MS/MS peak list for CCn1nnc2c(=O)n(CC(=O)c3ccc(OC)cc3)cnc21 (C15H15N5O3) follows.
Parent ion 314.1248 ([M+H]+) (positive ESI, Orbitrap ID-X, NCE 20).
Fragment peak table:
{82.065, 18}, {121.065, 3} <C8H9O+>, {151.098, 31}, {178.072, 3} <C7H8N5O+>, {196.083, 26}, {206.067, 34} <C8H8N5O2+>, {314.125, 100} <C15H16N5O3+>.
